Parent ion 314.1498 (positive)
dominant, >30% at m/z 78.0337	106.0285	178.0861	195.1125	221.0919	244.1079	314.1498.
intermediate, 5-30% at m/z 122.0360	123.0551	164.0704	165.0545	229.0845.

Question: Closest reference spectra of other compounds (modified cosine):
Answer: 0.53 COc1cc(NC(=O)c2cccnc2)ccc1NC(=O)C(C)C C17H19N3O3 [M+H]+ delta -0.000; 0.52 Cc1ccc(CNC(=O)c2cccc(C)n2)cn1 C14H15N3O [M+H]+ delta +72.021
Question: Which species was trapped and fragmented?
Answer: [M+H]+
Question: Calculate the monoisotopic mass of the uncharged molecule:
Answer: 313.1426
Question: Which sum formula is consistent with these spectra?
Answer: C17H19N3O3
Question: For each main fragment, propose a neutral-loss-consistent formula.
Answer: 221.0919 C11H13N2O3+, 195.1125 C10H15N2O2+, 178.0861 C10H12NO2+, 164.0704 C9H10NO2+, 122.0360 C7H6O2+
Question: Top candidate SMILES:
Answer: c1(OC)ccc(C(C)=NNC(=O)Nc2ccccc2)c(OC)c1
Question: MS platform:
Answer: Orbitrap ID-X, MSn scans merged into one pseudo-MS2
Question: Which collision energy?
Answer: stepped or merged NCE 20/30/40/60
